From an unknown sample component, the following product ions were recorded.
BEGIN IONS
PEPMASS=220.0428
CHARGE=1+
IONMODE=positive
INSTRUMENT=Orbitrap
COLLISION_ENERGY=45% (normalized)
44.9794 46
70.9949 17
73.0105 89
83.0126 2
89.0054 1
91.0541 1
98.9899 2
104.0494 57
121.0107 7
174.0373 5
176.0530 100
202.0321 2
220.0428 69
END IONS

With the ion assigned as [M+H]+, the free molecule has mass 220.0428 - 1.0073 = 219.0355.
Within 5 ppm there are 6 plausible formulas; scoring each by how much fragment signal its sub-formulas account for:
C11H9NO2S +0.6 ppm, 100%
C6H12F3NS2 -3.7 ppm, 41%
C6H10ClN5S +4.5 ppm, 46%
C8H10FNO3S -4.7 ppm, 67%
Chosen: C11H9NO2S. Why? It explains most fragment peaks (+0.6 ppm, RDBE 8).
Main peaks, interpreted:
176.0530 C10H10NS+, loss of carbon dioxide (CO2)
174.0373 C10H8NS+, loss of formic acid (or H2O + CO) (CH2O2)
ID: Cc1nc(-c2ccccc2)sc1C(=O)O  FORMULA: C11H9NO2S
